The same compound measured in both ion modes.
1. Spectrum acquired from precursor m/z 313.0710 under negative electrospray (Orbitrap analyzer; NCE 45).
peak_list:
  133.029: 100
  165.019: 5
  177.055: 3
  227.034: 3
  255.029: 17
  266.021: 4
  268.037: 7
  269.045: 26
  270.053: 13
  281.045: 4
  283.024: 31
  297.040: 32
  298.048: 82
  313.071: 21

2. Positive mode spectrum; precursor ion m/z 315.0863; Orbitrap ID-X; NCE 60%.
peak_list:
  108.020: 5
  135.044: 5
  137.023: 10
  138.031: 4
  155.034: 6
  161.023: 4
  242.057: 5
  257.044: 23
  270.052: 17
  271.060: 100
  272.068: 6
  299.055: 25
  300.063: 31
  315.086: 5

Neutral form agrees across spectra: 314.0783 from 313.0710 as [M-H]-; 314.0790 from 315.0863 as [M+H]+.
formula: C17H14O6
fragments: from the [M+H]+ precursor, 300.063 C16H12O6+; 299.055 C16H11O6+; 271.060 C15H11O5+; 270.052 C15H10O5+; 257.044 C14H9O5+
smiles: COc1cc(OC)c2c(=O)cc(-c3ccc(O)c(O)c3)oc2c1
